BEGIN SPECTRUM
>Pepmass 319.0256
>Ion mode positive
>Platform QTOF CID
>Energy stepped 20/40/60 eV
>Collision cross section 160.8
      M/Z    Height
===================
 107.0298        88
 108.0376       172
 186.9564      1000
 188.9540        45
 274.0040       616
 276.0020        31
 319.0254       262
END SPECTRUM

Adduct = [M+H]+
Formula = C12H13BrF2N2O
Fragments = 274.0040 C11H11BrF2N+
Neutral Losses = CH3NO (formamide (or NH3 + CO)) to 274.0040
Smiles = C1C(F)CC(C(N)=O)N1Cc1cc(F)cc(Br)c1
